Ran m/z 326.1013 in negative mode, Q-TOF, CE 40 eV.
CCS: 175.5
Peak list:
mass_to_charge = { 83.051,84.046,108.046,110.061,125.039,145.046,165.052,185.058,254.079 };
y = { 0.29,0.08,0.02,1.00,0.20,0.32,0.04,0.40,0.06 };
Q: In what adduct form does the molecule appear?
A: [M-H]-
Q: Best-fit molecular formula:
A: C16H16F3NO3
Q: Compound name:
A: 1-{3-[3-(trifluoromethyl)phenyl]pyrrolidine-1-carbonyl}cyclopropane-1-carboxylic acid
Q: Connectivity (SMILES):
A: O=C(O)C1(C(=O)N2CCC(c3cccc(C(F)(F)F)c3)C2)CC1
